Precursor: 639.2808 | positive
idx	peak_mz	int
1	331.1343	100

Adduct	[2M+Na]+
Neutral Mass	308.1449
Formula	C15H18F2N4O
Instrument	Bruker timsTOF Pro 2
Collision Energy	stepped 20/40/60 eV
Ccs	262.5
